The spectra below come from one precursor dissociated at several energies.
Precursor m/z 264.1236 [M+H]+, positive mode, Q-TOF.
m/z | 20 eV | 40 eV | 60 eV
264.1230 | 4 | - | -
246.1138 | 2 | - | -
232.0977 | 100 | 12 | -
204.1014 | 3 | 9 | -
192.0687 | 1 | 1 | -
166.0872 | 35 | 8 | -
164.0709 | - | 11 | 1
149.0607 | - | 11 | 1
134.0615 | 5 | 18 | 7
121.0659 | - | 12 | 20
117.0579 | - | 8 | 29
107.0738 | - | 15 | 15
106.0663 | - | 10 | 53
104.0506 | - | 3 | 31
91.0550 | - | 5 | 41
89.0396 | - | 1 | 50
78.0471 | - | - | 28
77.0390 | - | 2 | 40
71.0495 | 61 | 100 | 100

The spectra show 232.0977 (C13H14NO3+) as the strongest signal at low energy, with 71.0495 (C4H7O+) taking its place at high energy.
Q: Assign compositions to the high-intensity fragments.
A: 232.0977 C13H14NO3+; 166.0872 C9H12NO2+; 164.0709 C9H10NO2+; 149.0607 C9H9O2+; 134.0615 C8H8NO+; 121.0659 C8H9O+; 117.0579 C8H7N+; 107.0738 C7H9N+
Q: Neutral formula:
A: C14H17NO4
Q: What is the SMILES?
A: C1CCC(C(=O)Nc2cc(C(=O)OC)ccc2C)O1
